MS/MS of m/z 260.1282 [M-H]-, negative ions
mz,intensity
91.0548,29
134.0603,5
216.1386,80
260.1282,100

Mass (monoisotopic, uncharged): 261.1365
Candidate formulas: C9H20N5O2P (+0.1 ppm), C10H20ClN5O (-0.6 ppm), C10H19F4NO2 (+1.1 ppm), C13H21F2NS (-3.1 ppm), C15H19NO3 (-3.9 ppm); 6 CHNOPSFCl formulas within 5 ppm
State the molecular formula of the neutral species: C15H19NO3
Which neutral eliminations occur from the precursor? CO2 (carbon dioxide) to 216.1386
Structure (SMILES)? Cc1ccccc1C(=O)NC1(C(=O)O)CCCCC1
Instrument: Orbitrap ID-X
Collision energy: NCE 30%
